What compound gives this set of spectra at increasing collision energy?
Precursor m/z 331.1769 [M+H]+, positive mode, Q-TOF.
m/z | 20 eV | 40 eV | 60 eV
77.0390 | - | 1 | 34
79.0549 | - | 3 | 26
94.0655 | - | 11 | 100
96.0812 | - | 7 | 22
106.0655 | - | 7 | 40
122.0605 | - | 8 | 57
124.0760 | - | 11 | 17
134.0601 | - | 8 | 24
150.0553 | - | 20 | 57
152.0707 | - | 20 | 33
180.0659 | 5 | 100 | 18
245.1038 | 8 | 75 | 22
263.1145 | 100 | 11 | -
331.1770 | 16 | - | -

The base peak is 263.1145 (C12H15N4O3+) when the collision energy is low and 94.0655 (C6H8N+) when it is high.
FRAGMENTS: 263.1145 C12H15N4O3+; 245.1038 C12H13N4O2+; 180.0659 C9H10NO3+; 152.0707 C8H10NO2+; 150.0553 C8H8NO2+; 134.0601 C8H8NO+; 124.0760 C7H10NO+; 122.0605 C7H8NO+
FORMULA: C17H22N4O3
SMILES: CC(C1CC1)n1nccc1NC(=O)c1coc(C2CCOCC2)n1
